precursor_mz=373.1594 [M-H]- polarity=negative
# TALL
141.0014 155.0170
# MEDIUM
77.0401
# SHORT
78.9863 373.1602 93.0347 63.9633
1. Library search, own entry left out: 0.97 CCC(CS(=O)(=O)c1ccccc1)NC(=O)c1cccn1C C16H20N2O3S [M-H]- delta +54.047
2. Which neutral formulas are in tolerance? C20H26N2O3S (+0.7 ppm), C16H29ClF2O5 (-1.3 ppm), C14H29Cl2FN4O2 (+4.1 ppm), C16H22N8OS (+7.9 ppm); 88 CHNOPSFCl formulas within 10 ppm
3. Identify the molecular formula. C20H26N2O3S
4. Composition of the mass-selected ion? C20H25N2O3S-
5. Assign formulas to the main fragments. 155.0170 C7H7O2S-; 141.0014 C6H5O2S-; 78.9863 CH3O2S-; 77.0401 C6H5-
6. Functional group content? amide; sulfone; benzene ring
7. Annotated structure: CCC(CS(=O)(=O)c1ccccc1)NC(=O)c1cccn1C1CCCC1
8. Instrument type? Bruker timsTOF Pro 2
9. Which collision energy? 20/40/60 eV combined
10. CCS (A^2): 186.6
